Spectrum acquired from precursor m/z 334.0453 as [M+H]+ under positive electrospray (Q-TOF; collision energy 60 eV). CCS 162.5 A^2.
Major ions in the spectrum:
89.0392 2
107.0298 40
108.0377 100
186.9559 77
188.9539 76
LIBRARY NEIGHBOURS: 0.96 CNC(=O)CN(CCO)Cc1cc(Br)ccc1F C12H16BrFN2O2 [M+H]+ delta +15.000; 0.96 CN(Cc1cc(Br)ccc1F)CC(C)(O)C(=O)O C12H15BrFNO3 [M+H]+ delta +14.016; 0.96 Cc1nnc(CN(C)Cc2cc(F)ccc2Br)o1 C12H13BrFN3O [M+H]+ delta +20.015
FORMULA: C13H17BrFNO3
FRAGMENTS: 186.9559 C7H5BrF+; 108.0377 C7H5F+; 107.0298 C7H4F+
SMILES: CCN(Cc1cc(Br)ccc1F)CC(C)(O)C(=O)O
NAME: 3-{[(5-bromo-2-fluorophenyl)methyl](ethyl)amino}-2-hydroxy-2-methylpropanoic acid
